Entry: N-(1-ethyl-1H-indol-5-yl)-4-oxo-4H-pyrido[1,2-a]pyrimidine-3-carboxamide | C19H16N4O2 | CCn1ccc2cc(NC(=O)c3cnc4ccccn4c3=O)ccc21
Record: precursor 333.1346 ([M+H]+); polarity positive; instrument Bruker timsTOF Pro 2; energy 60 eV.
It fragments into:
[159.092,100] C10H11N2+
[132.081,90] C9H10N+
[156.081,77]
[78.034,65]
[128.050,36] C9H6N+
[155.060,35] C10H7N2+
[78.040,26]
[132.045,22]
[183.094,22]
[117.058,21] C8H7N+
[211.090,21]
[157.074,20]
[183.113,18]
[130.054,18] C8H6N2+
[133.074,18]
[168.069,17] C11H8N2+
[92.060,16]
[129.044,15] C8H5N2+
[79.042,15]
[77.041,14] C6H5+
